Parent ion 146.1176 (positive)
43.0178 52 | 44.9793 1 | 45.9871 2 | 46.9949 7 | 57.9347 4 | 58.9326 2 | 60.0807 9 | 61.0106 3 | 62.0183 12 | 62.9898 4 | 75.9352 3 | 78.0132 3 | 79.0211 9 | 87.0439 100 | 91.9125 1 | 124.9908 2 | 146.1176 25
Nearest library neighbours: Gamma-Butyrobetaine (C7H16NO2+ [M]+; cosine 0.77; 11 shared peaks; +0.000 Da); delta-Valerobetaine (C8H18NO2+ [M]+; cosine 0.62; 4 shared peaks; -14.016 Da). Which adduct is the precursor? [M]+. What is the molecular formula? C7H16NO2+. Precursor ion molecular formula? C7H16NO2+. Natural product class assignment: Fatty acids / Fatty esters / Wax monoesters. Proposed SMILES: CC(=O)OCC[N+](C)(C)C. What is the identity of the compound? acetylcholine. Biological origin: Homo sapiens. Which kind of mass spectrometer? Orbitrap ID-X. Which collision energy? merged NCE 15/20/60.
